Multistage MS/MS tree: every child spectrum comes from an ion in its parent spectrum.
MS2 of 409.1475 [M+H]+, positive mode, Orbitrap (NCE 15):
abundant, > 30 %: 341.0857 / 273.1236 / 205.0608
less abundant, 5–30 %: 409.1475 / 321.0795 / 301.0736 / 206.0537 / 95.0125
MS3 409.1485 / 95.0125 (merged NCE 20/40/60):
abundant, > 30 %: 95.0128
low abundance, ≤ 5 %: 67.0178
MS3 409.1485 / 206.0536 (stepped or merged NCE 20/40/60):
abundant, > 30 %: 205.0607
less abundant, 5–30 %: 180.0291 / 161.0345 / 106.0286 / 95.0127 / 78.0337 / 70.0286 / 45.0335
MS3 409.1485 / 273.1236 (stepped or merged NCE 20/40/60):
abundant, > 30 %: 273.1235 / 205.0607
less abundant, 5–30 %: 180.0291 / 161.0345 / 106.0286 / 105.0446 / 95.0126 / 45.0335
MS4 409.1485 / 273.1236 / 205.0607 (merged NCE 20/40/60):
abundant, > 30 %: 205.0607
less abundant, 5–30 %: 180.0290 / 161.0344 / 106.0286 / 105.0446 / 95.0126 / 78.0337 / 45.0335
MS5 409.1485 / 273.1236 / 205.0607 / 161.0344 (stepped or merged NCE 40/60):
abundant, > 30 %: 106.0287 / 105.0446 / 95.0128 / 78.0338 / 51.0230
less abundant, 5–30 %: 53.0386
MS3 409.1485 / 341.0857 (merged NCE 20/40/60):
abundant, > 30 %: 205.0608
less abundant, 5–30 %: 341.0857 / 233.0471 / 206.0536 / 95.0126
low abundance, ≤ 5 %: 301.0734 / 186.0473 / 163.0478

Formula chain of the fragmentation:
C19H20F3N4O3+, minus C12H13NO2 gives C7H7F3N3O+
C19H20F3N4O3+, minus C4H3F3N2 gives C15H17N2O3+, minus C5H8 gives C10H9N2O3+, minus C2H4O gives C8H5N2O2+
C19H20F3N4O3+, minus C5H8 gives C14H12F3N4O3+
{"formula": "C19H19F3N4O3", "smiles": "O=C(c1cc(-c2ccco2)on1)N(CCn1ccc(C(F)(F)F)n1)C1CCCC1"}
